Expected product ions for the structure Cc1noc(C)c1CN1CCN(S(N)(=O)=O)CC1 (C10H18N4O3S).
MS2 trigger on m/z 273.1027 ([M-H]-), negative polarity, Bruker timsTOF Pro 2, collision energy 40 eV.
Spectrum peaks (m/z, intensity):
**big peaks (>30%)** 78.974 [HNO2S-],164.050 [C4H10N3O2S-]
**mid-size peaks (5-30%)** 77.966 [NO2S-],79.981 [H2NO2S-]
**small peaks (<5%)** 94.992 [H3N2O2S-]
